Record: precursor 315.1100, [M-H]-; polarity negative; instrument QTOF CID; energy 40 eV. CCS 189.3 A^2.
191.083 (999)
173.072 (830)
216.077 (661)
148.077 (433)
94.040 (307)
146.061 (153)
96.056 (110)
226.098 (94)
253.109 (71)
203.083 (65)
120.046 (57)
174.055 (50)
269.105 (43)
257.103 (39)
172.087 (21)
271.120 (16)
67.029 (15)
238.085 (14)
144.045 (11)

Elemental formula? C15H16N4O4
Which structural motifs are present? carboxylic acid; amide; pyridine; pyrazole
2D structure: O=C(O)Cn1ccc(NC(=O)c2cc3c([nH]c2=O)CCCC3)n1
